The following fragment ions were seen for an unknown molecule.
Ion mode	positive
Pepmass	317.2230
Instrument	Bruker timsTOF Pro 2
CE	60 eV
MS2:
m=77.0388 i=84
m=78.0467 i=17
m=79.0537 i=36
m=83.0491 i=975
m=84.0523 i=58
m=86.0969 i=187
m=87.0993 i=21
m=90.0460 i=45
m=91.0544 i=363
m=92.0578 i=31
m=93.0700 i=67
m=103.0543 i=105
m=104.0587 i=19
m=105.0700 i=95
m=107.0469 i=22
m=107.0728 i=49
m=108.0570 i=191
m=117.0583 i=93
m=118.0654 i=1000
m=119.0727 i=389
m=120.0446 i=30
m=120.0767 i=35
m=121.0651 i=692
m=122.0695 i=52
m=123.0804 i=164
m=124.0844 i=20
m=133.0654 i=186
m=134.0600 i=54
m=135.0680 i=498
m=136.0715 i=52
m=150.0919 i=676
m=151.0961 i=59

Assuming [M+H]+, subtracting the adduct gives 317.2230 - 1.0073 = 316.2157 Da for the neutral.
Within 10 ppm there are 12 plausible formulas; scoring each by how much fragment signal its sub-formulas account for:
C19H28N2O2 +2.0 ppm, 94%
C14H29ClN6 +4.7 ppm, 42%
C12H25FN8O +6.9 ppm, 73%
Fragment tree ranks C19H28N2O2 first (+2.0 ppm, RDBE 7).
Candidate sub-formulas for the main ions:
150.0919 C9H12NO+, loss of C10H17NO
135.0680 C8H9NO+, loss of C11H20NO
121.0651 C8H9O+, loss of C11H20N2O
118.0654 C8H8N+, loss of C11H21NO2
83.0491 C5H7O+, loss of C14H22N2O
Fragment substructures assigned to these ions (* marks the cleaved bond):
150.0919 *NCC(*)c1ccc(OC)cc1
121.0651 *C(*)c1ccc(OC)cc1
83.0491 *C(=O)C1CC1C
Identified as N-[2-(4-methoxyphenyl)-2-(piperidin-1-yl)ethyl]-2-methylcyclopropane-1-carboxamide (C19H28N2O2); SMILES: COc1ccc(C(CNC(=O)C2CC2C)N2CCCCC2)cc1
